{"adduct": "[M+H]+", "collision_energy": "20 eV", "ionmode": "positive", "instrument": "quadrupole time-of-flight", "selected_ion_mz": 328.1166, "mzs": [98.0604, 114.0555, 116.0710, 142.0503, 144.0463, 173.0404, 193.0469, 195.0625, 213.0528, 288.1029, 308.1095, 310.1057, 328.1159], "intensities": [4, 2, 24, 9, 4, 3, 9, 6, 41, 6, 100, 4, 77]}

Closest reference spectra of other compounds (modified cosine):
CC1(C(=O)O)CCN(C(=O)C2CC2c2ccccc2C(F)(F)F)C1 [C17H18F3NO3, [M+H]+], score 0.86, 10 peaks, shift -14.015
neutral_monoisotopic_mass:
327.1082
Formula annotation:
C16H16F3NO3
Q: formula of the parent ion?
C16H17F3NO3+
Top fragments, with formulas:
308.1095 C16H16F2NO3+; 213.0528 C11H8F3O+; 116.0710 C5H10NO2+
What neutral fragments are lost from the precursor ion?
FH (hydrogen fluoride) to 308.1095
Any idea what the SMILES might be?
O=C(O)C1CCN(C(=O)C2CC2c2ccccc2C(F)(F)F)C1
